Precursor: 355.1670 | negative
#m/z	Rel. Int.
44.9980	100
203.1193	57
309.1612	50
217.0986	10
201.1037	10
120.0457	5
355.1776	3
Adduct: [M+HCOO]-
Formula: C19H22N2O2
Smiles: O=C(NC(c1ccccc1)C(O)c1ccccc1)C1CCCN1
Instrument: Orbitrap ID-X
Collision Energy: 15% (normalized)
